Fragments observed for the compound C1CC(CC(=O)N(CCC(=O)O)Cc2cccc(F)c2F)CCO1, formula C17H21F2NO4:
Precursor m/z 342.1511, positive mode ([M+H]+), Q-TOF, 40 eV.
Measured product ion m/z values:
127.036/999 C7H5F2+
83.049/782 C5H7O+
156.062/519 C8H8F2N+
216.083/96 C10H12F2NO2+
198.072/31 C10H10F2NO+
81.070/28 C6H9+
Collision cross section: 175.4
